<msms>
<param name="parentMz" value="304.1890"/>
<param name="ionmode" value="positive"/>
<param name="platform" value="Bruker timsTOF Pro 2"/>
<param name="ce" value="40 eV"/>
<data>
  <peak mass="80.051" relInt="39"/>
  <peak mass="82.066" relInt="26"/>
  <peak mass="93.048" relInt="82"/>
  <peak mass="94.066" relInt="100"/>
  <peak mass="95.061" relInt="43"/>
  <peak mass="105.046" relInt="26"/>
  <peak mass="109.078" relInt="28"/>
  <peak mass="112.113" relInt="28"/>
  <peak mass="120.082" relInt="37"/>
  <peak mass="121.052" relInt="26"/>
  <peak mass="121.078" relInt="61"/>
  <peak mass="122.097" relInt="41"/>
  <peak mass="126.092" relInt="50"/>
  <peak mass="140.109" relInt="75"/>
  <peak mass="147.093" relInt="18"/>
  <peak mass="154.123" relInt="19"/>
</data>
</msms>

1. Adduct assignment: [M+H]+
2. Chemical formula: C14H21N7O
3. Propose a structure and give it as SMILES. CC1CN(C2CCN(c3ccc4nnnn4n3)CC2)CCO1
